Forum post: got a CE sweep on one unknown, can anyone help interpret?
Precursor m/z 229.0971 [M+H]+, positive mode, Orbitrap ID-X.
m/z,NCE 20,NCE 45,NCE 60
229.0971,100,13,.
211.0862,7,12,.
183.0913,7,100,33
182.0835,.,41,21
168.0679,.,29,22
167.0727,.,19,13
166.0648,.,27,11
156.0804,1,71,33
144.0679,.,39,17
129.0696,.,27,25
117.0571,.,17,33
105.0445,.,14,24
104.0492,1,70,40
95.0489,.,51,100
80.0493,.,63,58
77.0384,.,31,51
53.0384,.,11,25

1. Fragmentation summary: 211.0862 C13H11N2O+; 183.0913 C12H11N2+; 182.0835 C12H10N2+; 168.0679 C11H8N2+; 167.0727 C12H9N+; 166.0648 C12H8N+; 156.0804 C11H10N+; 144.0679 C9H8N2+
2. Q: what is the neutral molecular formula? C13H12N2O2
3. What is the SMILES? O=C(O)C1CC1c1cnn(-c2ccccc2)c1
